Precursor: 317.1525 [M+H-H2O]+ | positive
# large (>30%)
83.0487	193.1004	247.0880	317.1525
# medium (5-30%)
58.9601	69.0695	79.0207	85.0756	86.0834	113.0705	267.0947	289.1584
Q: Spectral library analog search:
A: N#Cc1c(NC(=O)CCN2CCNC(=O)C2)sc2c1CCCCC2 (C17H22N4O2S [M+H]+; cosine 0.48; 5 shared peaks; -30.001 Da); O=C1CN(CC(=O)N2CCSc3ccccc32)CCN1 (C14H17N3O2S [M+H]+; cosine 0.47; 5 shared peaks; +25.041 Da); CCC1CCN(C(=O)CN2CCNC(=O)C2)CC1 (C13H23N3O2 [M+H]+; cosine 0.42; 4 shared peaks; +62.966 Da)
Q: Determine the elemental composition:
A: C14H26N2O5S
Q: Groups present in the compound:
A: carboxylic acid; amide; sulfonamide; piperazine
Q: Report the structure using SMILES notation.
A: CCCS(=O)(=O)N1CCN(C(=O)CC(C)(C)CC(=O)O)CC1
Q: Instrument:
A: Orbitrap ID-X
Q: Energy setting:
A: NCE 20/45/60 merged
